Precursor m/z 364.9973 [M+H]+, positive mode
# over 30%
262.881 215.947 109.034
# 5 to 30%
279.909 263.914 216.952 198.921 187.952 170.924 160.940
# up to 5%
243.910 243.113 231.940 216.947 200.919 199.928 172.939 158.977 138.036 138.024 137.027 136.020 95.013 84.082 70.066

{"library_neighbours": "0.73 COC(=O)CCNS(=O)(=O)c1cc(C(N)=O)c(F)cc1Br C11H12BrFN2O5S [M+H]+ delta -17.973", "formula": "C12H14BrFN2O3S", "fragments": "279.909 C7H4BrFNO3S+, 263.914 C7H4BrFNO2S+, 262.881 C7HBrFO3S+, 187.952 C6H4BrFN+, 170.924 C6HBrF+, 138.036 C7H5FNO+", "smiles": "CCC1CC1NS(=O)(=O)c1cc(C(N)=O)c(F)cc1Br", "instrument": "Bruker timsTOF Pro 2", "collision_energy": "40 eV", "ccs": "176.4"}
